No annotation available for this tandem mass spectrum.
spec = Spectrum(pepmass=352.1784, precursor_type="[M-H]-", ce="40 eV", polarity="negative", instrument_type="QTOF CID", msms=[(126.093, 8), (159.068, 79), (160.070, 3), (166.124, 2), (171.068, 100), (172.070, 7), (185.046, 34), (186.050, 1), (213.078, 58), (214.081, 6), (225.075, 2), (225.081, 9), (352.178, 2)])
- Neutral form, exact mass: 353.1852
- Which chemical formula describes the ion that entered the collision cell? C19H22N5O2-
- Which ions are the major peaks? 213.078 C11H9N4O-, 185.046 C9H5N4O-, 171.068 C9H7N4-, 159.068 C8H7N4-, 126.093 C7H12NO-
- Label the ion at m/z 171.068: C9H7N4-
- Seeing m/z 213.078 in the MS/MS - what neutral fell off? C8H13NO
- Which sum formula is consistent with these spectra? C19H23N5O2
- What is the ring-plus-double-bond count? 11
- What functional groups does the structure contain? amide; pyridine; pyrazole
- Tentative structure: c1(-c2ccncc2)cc(NC(=O)C2CN(C(=O)C3CCCCC3)C2)[nH]n1
- What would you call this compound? 1-cyclohexanecarbonyl-N-[3-(pyridin-4-yl)-1H-pyrazol-5-yl]azetidine-3-carboxamide
